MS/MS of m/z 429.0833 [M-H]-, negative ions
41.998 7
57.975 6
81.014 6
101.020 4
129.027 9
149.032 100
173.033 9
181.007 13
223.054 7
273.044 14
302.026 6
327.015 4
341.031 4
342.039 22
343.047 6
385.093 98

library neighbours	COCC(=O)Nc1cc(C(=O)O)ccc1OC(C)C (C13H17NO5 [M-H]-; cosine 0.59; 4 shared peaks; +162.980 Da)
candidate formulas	C18H10F4N8O (-1.8 ppm), C14H22Cl2F2N6OS (-3.5 ppm), C17H17F3N4O4S (-3.9 ppm); 161 CHNOPSFCl formulas within 5 ppm
formula	C17H17F3N4O4S
groups	carboxylic acid, thiophene, pyrazole, pyrimidine, trifluoromethyl
smiles	Cc1[nH]nc(C(F)(F)F)c1Cc1sc2c(c1C(=O)O)c(=O)n(C)c(=O)n2C(C)C
instrument	Orbitrap ID-X, MSn scans merged into one pseudo-MS2
collision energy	merged NCE 15/20/40/60
